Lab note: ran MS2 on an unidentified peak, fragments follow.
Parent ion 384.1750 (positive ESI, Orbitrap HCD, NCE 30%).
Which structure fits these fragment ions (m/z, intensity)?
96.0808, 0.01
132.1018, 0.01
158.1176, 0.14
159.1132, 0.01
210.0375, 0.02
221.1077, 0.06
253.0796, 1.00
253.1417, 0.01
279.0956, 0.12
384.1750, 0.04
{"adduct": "[M+H]+", "neutral_mass": "383.1667", "precursor_ion": "C21H26N3O2S+", "fragments": "279.0956 C17H15N2S+; 253.0796 C15H13N2S+; 221.1077 C15H13N2+; 158.1176 C8H16NO2+", "formula": "C21H25N3O2S", "rdbe": "11", "class": "Organoheterocyclic compounds > Benzothiazepines > Dibenzothiazepines", "groups": "alcohol; tertiary amine; benzene ring; piperazine", "smiles": "c1ccc2c(c1)C(N1CCN(CCOCCO)CC1)=Nc1ccccc1S2", "name": "quetiapine"}
